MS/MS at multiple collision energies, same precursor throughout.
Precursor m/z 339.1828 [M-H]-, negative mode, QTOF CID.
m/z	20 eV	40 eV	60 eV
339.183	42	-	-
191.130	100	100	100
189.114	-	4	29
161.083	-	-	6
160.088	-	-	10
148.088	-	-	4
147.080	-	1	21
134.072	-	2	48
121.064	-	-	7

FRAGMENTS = 191.130 C10H15N4-, 189.114 C10H13N4-, 160.088 C9H10N3-, 134.072 C7H8N3-
FORMULA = C19H24N4O2
SMILES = C1CC1c1nc(C2CCN(C(=O)Cc3ccc(OC)cc3)CC2)n[nH]1
